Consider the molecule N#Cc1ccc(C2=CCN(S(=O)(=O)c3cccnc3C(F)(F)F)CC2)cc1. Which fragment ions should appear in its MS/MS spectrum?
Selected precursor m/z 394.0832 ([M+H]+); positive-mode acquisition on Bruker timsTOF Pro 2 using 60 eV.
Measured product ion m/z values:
78.034; 17 C5H4N+ | 101.020; 51 | 116.050; 28 | 127.023; 22 | 128.031; 100 C6H4F2N+
136.041; 21 | 140.050; 24 | 147.029; 55 | 156.081; 15 C11H10N+ | 168.069; 27 C11H8N2+
181.076; 18 C12H9N2+ | 183.092; 30 C12H11N2+
CCS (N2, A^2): 193.8
